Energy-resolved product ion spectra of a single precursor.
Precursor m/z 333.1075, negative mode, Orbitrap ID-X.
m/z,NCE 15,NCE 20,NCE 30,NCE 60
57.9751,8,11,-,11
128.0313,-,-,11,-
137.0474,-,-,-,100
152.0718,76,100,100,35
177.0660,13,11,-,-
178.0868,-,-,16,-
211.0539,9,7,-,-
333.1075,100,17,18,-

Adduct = [M-H]-
Fragments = 152.0718 C8H10NO2-; 57.9751 CNS-
Formula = C17H19FN2O2S
Smiles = COc1cc(NC(=S)NCCc2ccc(F)cc2)cc(OC)c1
